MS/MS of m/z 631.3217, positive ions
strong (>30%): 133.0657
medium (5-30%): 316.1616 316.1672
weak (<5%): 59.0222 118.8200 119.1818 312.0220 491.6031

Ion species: [2M+H]+. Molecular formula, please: C17H21N3O3. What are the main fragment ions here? 316.1672 C17H22N3O3+, 133.0657 C9H9O+. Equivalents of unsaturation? 9. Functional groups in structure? amide; benzene ring. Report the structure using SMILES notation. Cc1ccc(C(=O)NCc2nnc(C3CCCOC3)o2)c(C)c1. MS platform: Bruker timsTOF Pro 2. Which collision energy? 40 eV. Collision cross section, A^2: 241.7.
